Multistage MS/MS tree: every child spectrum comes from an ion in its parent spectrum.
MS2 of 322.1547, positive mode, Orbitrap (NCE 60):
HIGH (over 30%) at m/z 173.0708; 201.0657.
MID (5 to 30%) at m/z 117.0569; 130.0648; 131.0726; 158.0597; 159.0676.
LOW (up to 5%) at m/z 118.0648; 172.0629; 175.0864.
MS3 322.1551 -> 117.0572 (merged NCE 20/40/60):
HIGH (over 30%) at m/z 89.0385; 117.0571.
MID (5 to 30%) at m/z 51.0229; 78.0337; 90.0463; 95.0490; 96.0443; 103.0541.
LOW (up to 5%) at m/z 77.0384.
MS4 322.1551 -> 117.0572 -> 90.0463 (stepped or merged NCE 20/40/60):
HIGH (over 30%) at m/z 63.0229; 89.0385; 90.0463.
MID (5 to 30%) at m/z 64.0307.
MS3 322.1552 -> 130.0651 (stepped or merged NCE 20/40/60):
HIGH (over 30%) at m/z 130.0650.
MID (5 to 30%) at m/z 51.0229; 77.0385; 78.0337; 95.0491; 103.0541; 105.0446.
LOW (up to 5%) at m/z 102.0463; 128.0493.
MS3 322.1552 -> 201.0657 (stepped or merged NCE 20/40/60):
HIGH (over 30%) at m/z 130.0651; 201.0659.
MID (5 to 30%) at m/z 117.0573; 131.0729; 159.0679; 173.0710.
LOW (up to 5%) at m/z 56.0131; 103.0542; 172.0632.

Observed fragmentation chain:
C19H20N3O2+ -(C11H13N2O2)-> C8H7N+ -(CHN)-> C7H6+
C19H20N3O2+ -(C10H12N2O2)-> C9H8N+
C19H20N3O2+ -(C8H11N)-> C11H9N2O2+
Identify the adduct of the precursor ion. [M+H]+
Empirical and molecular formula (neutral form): C19H19N3O2
Structure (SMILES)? O=C(NCCc1ccccc1)NCc1ccc(-c2ccco2)nc1
